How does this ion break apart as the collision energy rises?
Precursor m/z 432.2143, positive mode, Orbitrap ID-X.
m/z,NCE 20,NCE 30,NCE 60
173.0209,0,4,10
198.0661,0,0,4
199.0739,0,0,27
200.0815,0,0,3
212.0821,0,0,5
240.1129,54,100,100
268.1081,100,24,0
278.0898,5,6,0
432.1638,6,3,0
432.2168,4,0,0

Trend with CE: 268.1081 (C15H14N3O2+) dominant early, 240.1129 (C14H14N3O+) dominant late.
Q: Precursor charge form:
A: [M+H]+
Q: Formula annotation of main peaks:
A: 268.1081 C15H14N3O2+; 240.1129 C14H14N3O+
Q: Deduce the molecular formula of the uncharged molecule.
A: C23H25N7O2
Q: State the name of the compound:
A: 3-METHYL-5-{1-OXO-1-[4-(PYRIMIDIN-2-YL)PIPERAZIN-1-YL]BUTAN-2-YL}-3H,4H,5H-PYRIDAZINO[4,5-B]INDOL-4-ONE
Q: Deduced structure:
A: CCC(C(=O)N1CCN(c2ncccn2)CC1)n1c2ccccc2c2cnn(C)c(=O)c21
